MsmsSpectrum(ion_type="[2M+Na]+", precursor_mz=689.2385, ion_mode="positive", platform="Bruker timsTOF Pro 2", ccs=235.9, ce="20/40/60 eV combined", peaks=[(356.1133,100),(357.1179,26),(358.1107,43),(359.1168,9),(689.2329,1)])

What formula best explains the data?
C17H20ClN3O2
Note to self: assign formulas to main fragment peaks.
356.1133 C17H20ClN3NaO2+
